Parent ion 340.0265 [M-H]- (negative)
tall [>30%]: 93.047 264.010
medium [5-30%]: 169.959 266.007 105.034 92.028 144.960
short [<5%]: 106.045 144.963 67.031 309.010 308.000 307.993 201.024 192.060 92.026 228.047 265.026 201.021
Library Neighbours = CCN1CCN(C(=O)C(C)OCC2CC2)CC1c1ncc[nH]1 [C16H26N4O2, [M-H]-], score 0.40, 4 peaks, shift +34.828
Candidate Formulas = C14H13Cl2N3O3 (+1.1 ppm), C11H17FNO4PS2 (+5.0 ppm), C10H17ClN3O4PS (-8.3 ppm), C9H11Cl2F2N7O (-9.5 ppm), C10H14ClF5NO2P (-9.7 ppm); 113 CHNOPSFCl formulas within 10 ppm
Formula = C14H13Cl2N3O3
Name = methyl 2-(2,4-dichlorophenyl)-2-[(1-methyl-1H-pyrazol-5-yl)formamido]acetate
Smiles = COC(=O)C(NC(=O)c1ccnn1C)c1ccc(Cl)cc1Cl
Instrument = Bruker timsTOF Pro 2
Collision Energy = 40 eV
Ccs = 177.6
